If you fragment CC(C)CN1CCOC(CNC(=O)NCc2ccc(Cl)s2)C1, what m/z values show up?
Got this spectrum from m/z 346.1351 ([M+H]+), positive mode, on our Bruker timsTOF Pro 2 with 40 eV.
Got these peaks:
74.060   7 = C3H8NO+
88.076   6 = C4H10NO+
98.060   11 = C5H8NO+
100.076   13 = C5H10NO+
100.112   2 = C6H14N+
130.123   17 = C7H16NO+
130.972   100 = C5H4ClS+
142.123   5 = C8H16NO+
143.082   18 = C6H11N2O2+
144.139   7 = C8H18NO+
154.123   9 = C9H16NO+
156.139   53 = C9H18NO+
173.165   19 = C9H21N2O+
199.145   38 = C10H19N2O2+
Collision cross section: 176.1
